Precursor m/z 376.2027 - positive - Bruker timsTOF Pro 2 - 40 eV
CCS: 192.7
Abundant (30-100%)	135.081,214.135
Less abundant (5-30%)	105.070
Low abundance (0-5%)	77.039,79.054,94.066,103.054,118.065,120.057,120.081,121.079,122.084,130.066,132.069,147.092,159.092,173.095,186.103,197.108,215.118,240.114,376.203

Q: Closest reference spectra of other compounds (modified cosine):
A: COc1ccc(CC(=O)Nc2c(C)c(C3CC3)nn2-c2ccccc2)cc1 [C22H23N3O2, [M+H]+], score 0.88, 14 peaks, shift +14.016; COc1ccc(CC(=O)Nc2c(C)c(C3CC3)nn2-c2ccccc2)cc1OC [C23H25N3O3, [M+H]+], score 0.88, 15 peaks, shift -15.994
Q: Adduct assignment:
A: [M+H]+
Q: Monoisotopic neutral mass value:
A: 375.1947
Q: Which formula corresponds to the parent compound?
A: C23H25N3O2
Q: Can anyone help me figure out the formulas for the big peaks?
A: 214.135 C13H16N3+, 135.081 C9H11O+, 130.066 C9H8N+, 105.070 C8H9+
Q: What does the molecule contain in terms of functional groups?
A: amide, methoxy, benzene ring, pyrazole
Q: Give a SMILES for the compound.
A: CC(C(=O)Nc1c(C)c(C2CC2)nn1-c1ccccc1)c1ccc(OC)cc1
